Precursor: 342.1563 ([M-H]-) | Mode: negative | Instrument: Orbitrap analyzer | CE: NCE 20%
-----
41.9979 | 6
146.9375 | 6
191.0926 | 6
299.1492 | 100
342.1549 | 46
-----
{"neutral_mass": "343.1644", "formula": "C17H21N5O3", "neutral_losses": "CHNO (isocyanic acid) to 299.1492", "diagnostic_ions": "41.9979 = cyanate", "smiles": "COc1ccc(C2C(C(N)=O)=C(C)Nc3nc(CCCO)nn32)cc1"}
